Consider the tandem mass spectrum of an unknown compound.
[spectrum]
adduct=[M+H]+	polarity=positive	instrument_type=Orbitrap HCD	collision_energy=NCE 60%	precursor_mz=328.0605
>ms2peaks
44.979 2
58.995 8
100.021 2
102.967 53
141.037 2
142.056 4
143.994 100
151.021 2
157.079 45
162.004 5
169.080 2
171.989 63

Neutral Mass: 327.0534
Precursor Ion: C13H18N3OS3+
Fragments: 171.989 C6H6NOS2+; 157.079 C7H13N2S+; 143.994 C5H6NS2+; 142.056 C6H10N2S+; 58.995 C2H3S+
Formula: C13H17N3OS3
Rdbe: 7
Groups: amide; thioether; thiazole
Smiles: Cc1csc(SCC(=O)Nc2nc(C(C)(C)C)cs2)n1
